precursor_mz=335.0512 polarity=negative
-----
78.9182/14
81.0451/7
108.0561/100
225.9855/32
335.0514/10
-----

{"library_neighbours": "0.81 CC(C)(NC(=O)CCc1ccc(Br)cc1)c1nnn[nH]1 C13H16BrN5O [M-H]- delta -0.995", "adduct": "[M-H]-", "formula": "C14H17BrN4O", "precursor_ion": "C14H16BrN4O-", "fragments": "225.9855 C9H9BrNO-, 108.0561 C5H6N3-, 81.0451 C4H5N2-, 78.9182 Br-", "smiles": "CCc1ccc(Br)cc1C(=O)NC(C)(C)c1c[nH]nn1", "instrument": "Bruker timsTOF Pro 2", "collision_energy": "20/40/60 eV combined", "ccs": "254.9"}
